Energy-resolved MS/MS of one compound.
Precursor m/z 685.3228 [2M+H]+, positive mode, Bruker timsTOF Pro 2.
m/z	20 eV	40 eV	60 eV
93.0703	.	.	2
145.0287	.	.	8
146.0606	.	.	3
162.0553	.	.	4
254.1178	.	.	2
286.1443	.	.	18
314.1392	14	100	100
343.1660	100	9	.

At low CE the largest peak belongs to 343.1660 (C19H23N2O4+); by high CE, 314.1392 (C18H20NO4+) is largest.
For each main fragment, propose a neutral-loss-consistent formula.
343.1660 C19H23N2O4+, 314.1392 C18H20NO4+, 286.1443 C17H20NO3+
Which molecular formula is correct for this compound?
C19H22N2O4
Canonical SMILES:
C1C(C(=O)OC)C(C2CC2)CN1C(=O)C1CNC(=O)c2ccccc21
